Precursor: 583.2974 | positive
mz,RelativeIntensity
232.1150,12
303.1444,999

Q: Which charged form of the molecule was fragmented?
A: [2M+Na]+
Q: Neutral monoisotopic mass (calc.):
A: 280.1535
Q: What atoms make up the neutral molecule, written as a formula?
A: C13H20N4O3
Q: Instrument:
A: Bruker timsTOF Pro 2
Q: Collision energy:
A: 40 eV
Q: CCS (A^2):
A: 221.5
